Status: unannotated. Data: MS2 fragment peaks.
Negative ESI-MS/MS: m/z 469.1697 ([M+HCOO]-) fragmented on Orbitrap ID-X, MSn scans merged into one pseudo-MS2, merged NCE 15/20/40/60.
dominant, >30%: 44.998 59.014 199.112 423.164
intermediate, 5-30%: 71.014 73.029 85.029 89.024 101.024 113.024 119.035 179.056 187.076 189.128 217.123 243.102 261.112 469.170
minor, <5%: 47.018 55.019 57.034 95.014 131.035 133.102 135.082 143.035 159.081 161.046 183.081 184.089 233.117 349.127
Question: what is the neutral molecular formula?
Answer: C21H28O9
Question: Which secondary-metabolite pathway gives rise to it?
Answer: Terpenoids; Sesquiterpenoids
Question: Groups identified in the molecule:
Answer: lactone, ketone, alcohol, glycoside
Question: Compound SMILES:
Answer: CC1=C2C(=O)C=C(COC3OC(CO)C(O)C(O)C3O)C2C2OC(=O)C(C)C2CC1
Question: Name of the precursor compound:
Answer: Crepidiaside B
Question: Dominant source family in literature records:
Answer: Asteraceae
